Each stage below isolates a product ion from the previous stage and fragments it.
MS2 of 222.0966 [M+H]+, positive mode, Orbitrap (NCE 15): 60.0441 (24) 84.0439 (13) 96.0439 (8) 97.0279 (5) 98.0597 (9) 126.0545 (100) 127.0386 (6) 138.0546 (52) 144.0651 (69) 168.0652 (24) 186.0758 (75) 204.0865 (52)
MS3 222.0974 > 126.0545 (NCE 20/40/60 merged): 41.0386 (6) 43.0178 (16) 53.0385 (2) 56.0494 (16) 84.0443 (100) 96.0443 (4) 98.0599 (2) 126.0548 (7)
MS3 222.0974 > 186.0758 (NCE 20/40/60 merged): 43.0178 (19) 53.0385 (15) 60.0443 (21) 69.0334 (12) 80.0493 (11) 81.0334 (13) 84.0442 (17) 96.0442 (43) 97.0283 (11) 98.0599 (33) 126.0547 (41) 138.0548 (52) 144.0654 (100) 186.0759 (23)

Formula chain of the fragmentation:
C8H16NO6+ -(C2H8O4)-> C6H8NO2+
C8H16NO6+ -(H4O2)-> C8H12NO4+
{"formula": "C8H15NO6", "np_class": "Carbohydrates; Aminosugars and aminoglycosides; Aminosugars", "smiles": "CC(=O)NC(C=O)C(O)C(O)C(O)CO"}
